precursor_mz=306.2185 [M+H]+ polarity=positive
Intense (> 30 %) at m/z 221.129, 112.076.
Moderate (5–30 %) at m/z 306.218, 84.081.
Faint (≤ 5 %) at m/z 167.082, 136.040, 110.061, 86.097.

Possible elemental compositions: C10H27N9S (+0.7 ppm), C17H27N3O2 (+2.9 ppm), C16H32ClNO2 (-3.1 ppm), C12H25F2N7 (-8.9 ppm); 9 CHNOPSFCl formulas within 10 ppm. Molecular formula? C17H27N3O2. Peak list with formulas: 221.129 C12H17N2O2+; 167.082 C8H11N2O2+; 112.076 C6H10NO+; 84.081 C5H10N+. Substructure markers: 84.081 = tetrahydropyridinium (piperidine type). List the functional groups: tertiary amine, urea, piperidine, furan. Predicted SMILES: C1CCC1N(C)C(=O)NCC(c1ccco1)N1CCCCC1. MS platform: Bruker timsTOF Pro 2. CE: 20/40/60 eV combined. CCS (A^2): 175.1.
